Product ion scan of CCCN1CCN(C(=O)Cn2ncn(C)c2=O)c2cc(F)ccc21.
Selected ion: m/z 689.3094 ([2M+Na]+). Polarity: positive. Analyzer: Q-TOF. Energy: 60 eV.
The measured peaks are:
s [>30%] | 356.1494 [C16H20FN5NaO2+]
m [5-30%] | 167.1290 193.1084
w [<5%] | 150.1034 122.0719
Collision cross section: 242.8
